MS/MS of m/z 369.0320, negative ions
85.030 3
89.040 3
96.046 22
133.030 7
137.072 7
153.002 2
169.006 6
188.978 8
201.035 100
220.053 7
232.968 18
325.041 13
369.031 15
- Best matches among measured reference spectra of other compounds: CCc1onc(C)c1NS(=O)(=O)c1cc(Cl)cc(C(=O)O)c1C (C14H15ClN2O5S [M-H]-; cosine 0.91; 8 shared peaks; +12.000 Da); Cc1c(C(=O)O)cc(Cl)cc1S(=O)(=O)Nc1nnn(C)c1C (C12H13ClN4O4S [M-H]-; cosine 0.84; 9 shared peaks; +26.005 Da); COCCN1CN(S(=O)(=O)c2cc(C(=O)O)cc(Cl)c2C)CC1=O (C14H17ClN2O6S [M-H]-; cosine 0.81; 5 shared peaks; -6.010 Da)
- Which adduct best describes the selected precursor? [M-H]-
- Proposed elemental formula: C15H15ClN2O5S
- Best-matching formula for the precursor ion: C15H14ClN2O5S-
- Total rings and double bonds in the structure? 9
- What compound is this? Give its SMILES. o1nc(C)c(NS(=O)(=O)c2cc(Cl)cc(C(=O)O)c2C)c1C1CC1
- Which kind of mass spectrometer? Bruker timsTOF Pro 2
- Energy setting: stepped 20/40/60 eV
- Collision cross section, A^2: 175.5
